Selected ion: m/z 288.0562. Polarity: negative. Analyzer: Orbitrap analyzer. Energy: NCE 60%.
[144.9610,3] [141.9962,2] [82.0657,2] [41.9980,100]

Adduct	[M-H]-
Neutral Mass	289.0636
Formula	C13H17Cl2NO2
Precursor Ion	C13H16Cl2NO2-
Fragments	41.9980 CNO-
Groups	amide; alcohol; benzene ring; aryl chloride
Smiles	CC(C)CC(CO)NC(=O)c1cc(Cl)cc(Cl)c1
